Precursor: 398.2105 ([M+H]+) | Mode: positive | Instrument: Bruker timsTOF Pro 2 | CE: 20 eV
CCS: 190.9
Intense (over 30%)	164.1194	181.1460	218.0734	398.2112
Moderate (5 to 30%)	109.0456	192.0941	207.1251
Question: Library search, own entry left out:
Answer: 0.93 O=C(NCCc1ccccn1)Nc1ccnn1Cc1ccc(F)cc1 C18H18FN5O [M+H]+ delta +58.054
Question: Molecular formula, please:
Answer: C20H24FN7O
Question: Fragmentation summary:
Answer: 218.0734 C11H9FN3O+; 207.1251 C10H15N4O+; 109.0456 C7H6F+
Question: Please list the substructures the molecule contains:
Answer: urea, benzene ring, piperidine, pyrazole, aryl fluoride
Question: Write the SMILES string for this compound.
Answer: Cn1cc(N2CCCC(NC(=O)Nc3ccnn3Cc3ccc(F)cc3)C2)cn1
Question: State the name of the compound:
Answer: 3-{1-[(4-fluorophenyl)methyl]-1H-pyrazol-5-yl}-1-[1-(1-methyl-1H-pyrazol-4-yl)piperidin-3-yl]urea
